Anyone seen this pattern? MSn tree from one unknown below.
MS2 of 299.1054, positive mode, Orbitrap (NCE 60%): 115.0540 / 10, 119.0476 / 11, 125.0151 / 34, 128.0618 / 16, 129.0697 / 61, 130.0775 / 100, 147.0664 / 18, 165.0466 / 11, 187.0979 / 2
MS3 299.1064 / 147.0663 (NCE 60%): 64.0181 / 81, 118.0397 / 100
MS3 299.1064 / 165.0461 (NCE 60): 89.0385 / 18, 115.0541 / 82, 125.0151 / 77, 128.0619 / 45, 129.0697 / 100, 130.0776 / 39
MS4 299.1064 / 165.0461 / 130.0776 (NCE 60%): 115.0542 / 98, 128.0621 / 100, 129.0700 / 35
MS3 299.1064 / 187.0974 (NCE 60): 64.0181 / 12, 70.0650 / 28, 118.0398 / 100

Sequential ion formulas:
C16H16ClN4+, minus C9H9Cl gives C7H7N4+
C16H16ClN4+, minus C6H6N4 gives C10H10Cl+, minus Cl gives C10H10+
C16H16ClN4+, minus C6H5Cl gives C10H11N4+
Question: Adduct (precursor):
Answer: [M+H]+
Question: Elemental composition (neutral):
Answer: C16H15ClN4
Question: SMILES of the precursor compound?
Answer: Clc1ccc(C2CCCN2c2ncnc3[nH]ccc23)cc1
